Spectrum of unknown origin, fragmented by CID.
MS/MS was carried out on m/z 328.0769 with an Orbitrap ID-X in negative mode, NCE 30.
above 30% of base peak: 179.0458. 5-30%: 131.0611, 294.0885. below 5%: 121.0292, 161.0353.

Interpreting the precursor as [M-H]- gives M = 328.0769 + 1.0073, i.e. 329.0842 Da.
Within 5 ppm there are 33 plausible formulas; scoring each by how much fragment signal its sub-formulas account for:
C11H18F3N3OS2 -0.5 ppm, 83%
C13H16FN3O4S -1.2 ppm, 100%
C16H15N3O3S +2.3 ppm, 100%
C14H17F2N3S2 +3.0 ppm, 86%
Tie-break: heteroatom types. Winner C16H15N3O3S (+2.3 ppm, RDBE 11); runner-up C13H16FN3O4S needs more element kinds.
Proposed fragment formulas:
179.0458 C8H7N2O3-, loss of C8H7NS
161.0353 C8H5N2O2-, loss of C8H9NOS
Substructure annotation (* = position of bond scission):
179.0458 *NNC(=O)c1ccc2c(c1)OCO2
Note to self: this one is Cc1cccc(NC(=S)NNC(=O)c2ccc3c(c2)OCO3)c1, C16H15N3O3S.
